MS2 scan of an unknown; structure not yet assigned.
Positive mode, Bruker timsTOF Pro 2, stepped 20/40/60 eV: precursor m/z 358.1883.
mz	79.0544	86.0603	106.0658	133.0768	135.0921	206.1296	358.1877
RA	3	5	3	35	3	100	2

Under [M+H]+, neutral M equals 358.1883 - 1.0073 = 357.1810 Da.
Considering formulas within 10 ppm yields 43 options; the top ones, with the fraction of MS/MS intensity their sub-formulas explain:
C18H23N5O3 +2.6 ppm, 100%
C16H20FN9 -4.3 ppm, 100%
C23H23N3O -8.6 ppm, 100%
Fragment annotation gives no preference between C18H23N5O3 and C16H20FN9; C18H23N5O3 is the formula (+2.6 ppm, RDBE 10).
Here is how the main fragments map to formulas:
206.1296 C11H16N3O+, loss of C7H8N2O2
135.0921 C8H11N2+, loss of C10H13N3O3
133.0768 C8H9N2+, loss of C10H15N3O3
106.0658 C7H8N+, loss of C11H16N4O3
86.0603 C4H8NO+, loss of C14H16N4O2
Bond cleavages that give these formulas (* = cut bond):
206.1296 *C1CCCc2cn(CC(=O)N(C)C)nc21
135.0921 *Cn1cc2c(n1)C(*)CCC2
133.0768 *Cn1cc2c(n1)C(*)CCC2
86.0603 *CC(=O)N(C)C
With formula C18H23N5O3, the structure that explains the spectrum is O=C(NC1CCCc2cn(CC(=O)N(C)C)nc21)c1cc(OC)ccn1.
